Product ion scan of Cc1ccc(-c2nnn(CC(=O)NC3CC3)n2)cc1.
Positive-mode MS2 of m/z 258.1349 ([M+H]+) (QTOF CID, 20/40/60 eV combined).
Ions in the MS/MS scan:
258.136 100 C13H16N5O+
98.060 57 C5H8NO+
215.119 51
118.066 49
145.076 13
70.066 11 C4H8N+
91.055 11 C7H7+
141.078 5
187.124 3
201.077 3 C10H9N4O+
116.050 3
173.109 2
Ion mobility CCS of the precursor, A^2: 162.3
